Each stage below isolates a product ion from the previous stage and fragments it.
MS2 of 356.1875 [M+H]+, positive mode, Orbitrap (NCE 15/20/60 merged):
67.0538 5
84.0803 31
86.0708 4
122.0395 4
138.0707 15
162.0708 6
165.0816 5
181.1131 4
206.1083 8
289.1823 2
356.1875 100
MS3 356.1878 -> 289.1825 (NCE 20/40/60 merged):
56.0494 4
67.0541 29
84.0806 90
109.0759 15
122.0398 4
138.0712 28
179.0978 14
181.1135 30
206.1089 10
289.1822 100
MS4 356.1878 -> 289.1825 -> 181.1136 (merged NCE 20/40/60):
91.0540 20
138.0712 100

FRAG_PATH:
C19H23FN5O+ -(C3HNO)-> C16H22FN4+ -(C6H8N2)-> C10H14FN2+
Q: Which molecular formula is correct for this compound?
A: C19H22FN5O
Q: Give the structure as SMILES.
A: N#CC1C(=O)NC(N2CCN(c3ccccc3F)CC2)=NC12CCCC2
